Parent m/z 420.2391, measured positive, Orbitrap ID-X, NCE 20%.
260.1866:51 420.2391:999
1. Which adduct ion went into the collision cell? [M+H]+
2. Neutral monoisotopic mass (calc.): 419.2321
3. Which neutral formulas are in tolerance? C24H29N5O2 (-0.7 ppm), C17H34F4N3O2P (-1.6 ppm), C13H31F2N7O6 (+3.4 ppm); 33 CHNOPSFCl formulas within 5 ppm
4. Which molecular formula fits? C24H29N5O2
5. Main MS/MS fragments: 260.1866 C14H22N5+
6. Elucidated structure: C1c2ccccc2OCC1C(=O)N1CCC(c2nnc3ccc(C(C)(C)C)nn23)CC1
7. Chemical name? 4-{6-tert-butyl-[1,2,4]triazolo[4,3-b]pyridazin-3-yl}-1-(3,4-dihydro-2H-1-benzopyran-3-carbonyl)piperidine
